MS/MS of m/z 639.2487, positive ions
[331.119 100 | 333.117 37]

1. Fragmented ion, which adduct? [2M+Na]+
2. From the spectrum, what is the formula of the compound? C16H21ClN2O2
3. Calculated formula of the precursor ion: C32H42Cl2N4NaO4+
4. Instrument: Bruker timsTOF Pro 2
5. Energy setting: 40 eV
6. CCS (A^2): 247.5
